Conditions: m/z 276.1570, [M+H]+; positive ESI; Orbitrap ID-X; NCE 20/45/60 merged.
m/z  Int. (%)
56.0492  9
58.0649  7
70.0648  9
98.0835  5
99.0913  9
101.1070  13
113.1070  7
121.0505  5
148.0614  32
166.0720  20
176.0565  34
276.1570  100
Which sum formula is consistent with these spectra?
C12H17N7O
Which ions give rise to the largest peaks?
176.0565 C7H6N5O+; 148.0614 C6H6N5+; 113.1070 C6H13N2+; 101.1070 C5H13N2+; 99.0913 C5H11N2+; 70.0648 C4H8N+; 58.0649 C3H8N+; 56.0492 C3H6N+
What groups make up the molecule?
amide, secondary amine, piperazine, imidazole, pyrimidine
Resolved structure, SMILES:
CC1CNCCN1C(=O)Cn1cnc2c(N)ncnc21
